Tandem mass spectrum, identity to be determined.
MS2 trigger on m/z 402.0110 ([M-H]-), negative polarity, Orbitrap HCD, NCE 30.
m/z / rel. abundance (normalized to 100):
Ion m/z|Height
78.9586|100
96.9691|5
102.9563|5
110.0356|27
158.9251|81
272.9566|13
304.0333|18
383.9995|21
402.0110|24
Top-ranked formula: C9H15N3O11P2
Can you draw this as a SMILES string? C(OP(=O)(O)OP(=O)(O)O)C1OC(n2ccc(N)nc2=O)C(O)C1O
Molecule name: Cytidine 5'-diphosphate
